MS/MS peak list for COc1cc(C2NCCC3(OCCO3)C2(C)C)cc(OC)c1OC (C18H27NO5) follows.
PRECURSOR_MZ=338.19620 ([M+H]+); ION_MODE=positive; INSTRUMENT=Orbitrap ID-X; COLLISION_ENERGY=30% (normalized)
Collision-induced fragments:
87.04393|100 (C4H7O2+); 181.08588|36 (C10H13O3+); 116.07057|19 (C5H10NO2+); 208.09692|5 (C11H14NO3+); 338.19607|4 (C18H28NO5+); 177.07849|4 (C10H11NO2+); 295.15423|2 (C16H23O5+)
